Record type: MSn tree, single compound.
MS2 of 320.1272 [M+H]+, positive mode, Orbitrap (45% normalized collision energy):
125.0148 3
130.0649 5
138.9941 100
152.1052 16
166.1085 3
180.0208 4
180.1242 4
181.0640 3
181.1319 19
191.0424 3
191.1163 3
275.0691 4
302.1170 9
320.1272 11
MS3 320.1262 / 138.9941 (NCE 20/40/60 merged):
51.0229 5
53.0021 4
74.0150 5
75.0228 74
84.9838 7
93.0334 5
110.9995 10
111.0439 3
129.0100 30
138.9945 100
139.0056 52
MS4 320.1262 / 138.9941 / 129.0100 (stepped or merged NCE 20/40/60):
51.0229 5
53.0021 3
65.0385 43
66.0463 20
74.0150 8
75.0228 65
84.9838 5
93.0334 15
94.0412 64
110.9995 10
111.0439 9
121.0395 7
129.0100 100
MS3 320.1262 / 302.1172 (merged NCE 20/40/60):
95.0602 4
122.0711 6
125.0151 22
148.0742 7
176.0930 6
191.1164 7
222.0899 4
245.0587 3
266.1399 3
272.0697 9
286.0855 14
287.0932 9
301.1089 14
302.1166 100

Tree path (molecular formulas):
C15H19ClN5O+, minus C8H15N5 gives C7H4ClO+
C15H19ClN5O+, minus H2O gives C15H17ClN5+
- What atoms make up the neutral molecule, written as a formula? C15H18ClN5O
- Report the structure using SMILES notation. CN(C)c1ncc(NC(=O)c2ccccc2Cl)c(N(C)C)n1
